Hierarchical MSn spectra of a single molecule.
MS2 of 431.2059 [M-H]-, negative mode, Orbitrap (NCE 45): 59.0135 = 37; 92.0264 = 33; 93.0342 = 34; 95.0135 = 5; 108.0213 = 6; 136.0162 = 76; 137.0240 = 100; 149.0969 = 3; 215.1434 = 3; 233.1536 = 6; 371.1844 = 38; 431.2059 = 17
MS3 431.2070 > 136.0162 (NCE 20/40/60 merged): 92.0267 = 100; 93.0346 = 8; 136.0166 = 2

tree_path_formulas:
C24H31O7- -(C17H27O4)-> C7H4O3-
Question: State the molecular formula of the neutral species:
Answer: C24H32O7
Question: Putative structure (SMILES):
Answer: CC(=O)OC1CC(O)(C(C)C)C2C(OC(=O)c3ccc(O)cc3)CC3(C)OC3CC12C
